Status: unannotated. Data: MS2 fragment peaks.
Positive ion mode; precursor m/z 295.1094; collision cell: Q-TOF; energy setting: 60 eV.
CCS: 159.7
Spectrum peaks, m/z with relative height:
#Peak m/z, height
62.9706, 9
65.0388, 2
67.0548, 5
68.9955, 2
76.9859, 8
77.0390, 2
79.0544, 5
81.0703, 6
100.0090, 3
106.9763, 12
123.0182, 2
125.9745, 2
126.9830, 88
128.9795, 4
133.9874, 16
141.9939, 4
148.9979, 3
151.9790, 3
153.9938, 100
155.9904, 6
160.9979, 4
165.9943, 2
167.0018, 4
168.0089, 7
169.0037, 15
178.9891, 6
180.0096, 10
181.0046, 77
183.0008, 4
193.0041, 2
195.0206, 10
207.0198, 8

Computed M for [M+H]+: 295.1094 - 1.0073 = 294.1021
A 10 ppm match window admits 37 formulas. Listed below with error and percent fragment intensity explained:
C11H20Cl2N4O +2.4 ppm, 84%
C12H17F3N2OS +2.6 ppm, 96%
C10H20ClN4O2P +3.0 ppm, 85%
C9H16ClFN6O2 +4.7 ppm, 88%
C12H15ClN6O +8.6 ppm, 91%
Alternative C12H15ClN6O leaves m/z 68.9955 unexplained; C12H17F3N2OS annotates it as CF3+.
Assigned: C12H17F3N2OS; ppm error +2.6; rings + double bonds 4.
Reading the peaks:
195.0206 C6H6F3N2S+, loss of C6H12O
181.0046 C5H4F3N2S+, loss of C7H14O
169.0037 C4H4F3N2S+, loss of C8H14O
153.9938 C4H3F3NS+, loss of C8H15NO
133.9874 C4H2F2NS+, loss of C8H16FNO
Suggested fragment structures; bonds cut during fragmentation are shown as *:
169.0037 *N(*)c1ncc(C(F)(F)F)s1
153.9938 *c1ncc(C(F)(F)F)s1
Compound: c1(N2CCC(O)CC(C)(C)C2)ncc(C(F)(F)F)s1; Formula: C12H17F3N2OS
